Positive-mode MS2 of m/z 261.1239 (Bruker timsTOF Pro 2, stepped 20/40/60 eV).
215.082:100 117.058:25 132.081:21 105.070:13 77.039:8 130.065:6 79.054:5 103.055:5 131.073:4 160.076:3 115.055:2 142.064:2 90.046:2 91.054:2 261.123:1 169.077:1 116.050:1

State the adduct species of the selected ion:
[M+H]+
Formula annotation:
C14H16N2O3
Losses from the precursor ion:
C2H6O (ethanol) to 215.082
Diagnostic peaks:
77.039 = phenyl
Anyone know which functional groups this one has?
ester, benzene ring, pyrazole
Please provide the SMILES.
CCOC(=O)c1nn(-c2ccc(C)cc2C)cc1O
